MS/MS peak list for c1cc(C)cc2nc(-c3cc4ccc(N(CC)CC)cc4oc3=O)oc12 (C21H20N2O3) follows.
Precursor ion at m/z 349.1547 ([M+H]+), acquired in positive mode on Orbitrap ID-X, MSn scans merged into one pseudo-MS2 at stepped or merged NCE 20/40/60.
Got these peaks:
strong (>30%): 305.0925 [C18H13N2O3+] 349.1547 [C21H21N2O3+]
medium (5-30%): 77.0386 [C6H5+] 78.0464 79.0542 95.0491 107.0492 199.0504 221.0838 232.0760 [C16H10NO+] 234.0917 [C16H12NO+] 248.0709 [C16H10NO2+] 249.0787 [C16H11NO2+] 261.1025 [C17H13N2O+] 262.0740 [C16H10N2O2+] 277.0977 [C17H13N2O2+] 290.0691 [C17H10N2O3+] 291.0893 319.1079 [C19H15N2O3+]
weak (<5%): 277.0737 [C17H11NO3+]
